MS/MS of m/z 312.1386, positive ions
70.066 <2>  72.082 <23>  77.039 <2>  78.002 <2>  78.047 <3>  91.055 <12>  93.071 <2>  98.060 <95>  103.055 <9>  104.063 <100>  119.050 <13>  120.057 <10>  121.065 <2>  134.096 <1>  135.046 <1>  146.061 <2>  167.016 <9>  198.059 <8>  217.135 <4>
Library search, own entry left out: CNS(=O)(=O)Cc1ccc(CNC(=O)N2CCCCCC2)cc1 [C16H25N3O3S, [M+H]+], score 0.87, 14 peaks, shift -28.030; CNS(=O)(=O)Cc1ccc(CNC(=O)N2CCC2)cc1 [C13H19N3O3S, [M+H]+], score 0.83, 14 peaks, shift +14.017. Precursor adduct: [M+H]+. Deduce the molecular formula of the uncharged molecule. C14H21N3O3S. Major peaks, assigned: 104.063 C8H8+; 98.060 C5H8NO+; 72.082 C4H10N+. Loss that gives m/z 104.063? C6H14N3O3S. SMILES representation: CNS(=O)(=O)Cc1ccc(CNC(=O)N2CCCC2)cc1. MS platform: Bruker timsTOF Pro 2. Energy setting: 40 eV. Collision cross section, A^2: 173.2.
